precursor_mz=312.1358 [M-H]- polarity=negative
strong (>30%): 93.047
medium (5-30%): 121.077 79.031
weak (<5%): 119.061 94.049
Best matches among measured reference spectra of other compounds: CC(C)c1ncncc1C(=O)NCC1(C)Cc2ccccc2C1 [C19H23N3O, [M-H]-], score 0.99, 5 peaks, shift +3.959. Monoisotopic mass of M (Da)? 313.1426. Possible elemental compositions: C17H19N3O3 (+1.4 ppm), C12H22F3N3OS (-1.6 ppm), C9H23N5O5S (+3.5 ppm), C15H24NO4P (-3.9 ppm), C10H16FN9O2 (+6.3 ppm); 35 CHNOPSFCl formulas within 10 ppm. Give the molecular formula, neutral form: C17H19N3O3. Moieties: carboxylic acid; amide; benzene ring; pyrimidine. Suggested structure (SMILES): CC(C)c1ncncc1C(=O)N(C)Cc1ccc(C(=O)O)cc1. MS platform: Bruker timsTOF Pro 2. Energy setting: 60 eV. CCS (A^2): 186.1.
